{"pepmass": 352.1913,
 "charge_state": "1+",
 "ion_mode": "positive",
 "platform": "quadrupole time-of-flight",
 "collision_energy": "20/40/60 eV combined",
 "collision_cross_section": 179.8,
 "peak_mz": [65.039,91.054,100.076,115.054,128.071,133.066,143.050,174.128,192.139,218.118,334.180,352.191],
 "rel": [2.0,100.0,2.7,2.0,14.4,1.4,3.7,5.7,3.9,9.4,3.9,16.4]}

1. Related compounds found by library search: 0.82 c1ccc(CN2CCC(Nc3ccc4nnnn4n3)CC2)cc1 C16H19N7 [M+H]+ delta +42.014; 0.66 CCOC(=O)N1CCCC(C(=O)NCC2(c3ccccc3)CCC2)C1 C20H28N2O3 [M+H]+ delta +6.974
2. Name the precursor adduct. [M+H]+
3. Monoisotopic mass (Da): 351.1834
4. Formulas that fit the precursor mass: C13H27FN5O3P (+1.3 ppm), C22H25NO3 (+1.7 ppm), C16H27F2NO5 (-4.9 ppm), C17H23F2N5O (-8.7 ppm); 39 CHNOPSFCl formulas within 10 ppm
5. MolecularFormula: C22H25NO3
6. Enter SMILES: O=C(N1CCC(COCc2ccccc2)C1)C1(O)Cc2ccccc2C1
